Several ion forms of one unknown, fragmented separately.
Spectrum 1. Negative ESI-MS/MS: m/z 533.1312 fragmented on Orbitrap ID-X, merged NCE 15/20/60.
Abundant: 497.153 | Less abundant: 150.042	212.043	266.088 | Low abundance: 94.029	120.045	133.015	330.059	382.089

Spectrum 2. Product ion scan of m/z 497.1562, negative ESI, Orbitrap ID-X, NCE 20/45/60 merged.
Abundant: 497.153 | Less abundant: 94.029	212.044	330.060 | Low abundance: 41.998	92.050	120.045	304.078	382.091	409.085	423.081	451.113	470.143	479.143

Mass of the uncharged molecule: 498.1618 from 533.1312 as [M+Cl]-, 498.1635 from 497.1562 as [M-H]-.
{"formula": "C24H21F3N6O3", "fragments": "from the [M-H]- precursor, 212.044 C9H5F3N3-, 94.029 C5H4NO-", "smiles": "CCOCCn1cc(C(=O)Nc2ccc(-n3nc(-c4cccnc4)cc3C(F)(F)F)cn2)ccc1=O"}
